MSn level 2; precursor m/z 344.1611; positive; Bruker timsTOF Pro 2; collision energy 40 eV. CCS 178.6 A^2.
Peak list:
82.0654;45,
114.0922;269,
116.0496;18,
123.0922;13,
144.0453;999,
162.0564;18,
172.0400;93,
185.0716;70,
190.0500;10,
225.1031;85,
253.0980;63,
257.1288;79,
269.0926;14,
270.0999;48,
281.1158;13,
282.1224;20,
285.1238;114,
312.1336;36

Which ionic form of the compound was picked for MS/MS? [M+H]+. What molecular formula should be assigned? C18H21N3O4. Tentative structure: CNC(=O)C1(COC)CCCN1C(=O)c1cc(=O)c2ccccc2[nH]1.
